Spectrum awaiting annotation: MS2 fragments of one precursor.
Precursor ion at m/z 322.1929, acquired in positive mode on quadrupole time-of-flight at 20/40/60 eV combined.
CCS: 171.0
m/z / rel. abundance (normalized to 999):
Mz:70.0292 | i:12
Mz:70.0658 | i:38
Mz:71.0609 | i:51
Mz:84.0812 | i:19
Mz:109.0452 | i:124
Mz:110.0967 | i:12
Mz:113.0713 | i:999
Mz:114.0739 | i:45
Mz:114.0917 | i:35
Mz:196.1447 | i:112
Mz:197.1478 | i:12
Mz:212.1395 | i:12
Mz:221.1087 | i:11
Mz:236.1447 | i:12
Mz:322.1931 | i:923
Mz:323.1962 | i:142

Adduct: [M+H]+
Formula: C17H24FN3O2
Smiles: O=C1NCCN1CCN1CCCC(OCc2ccccc2F)C1
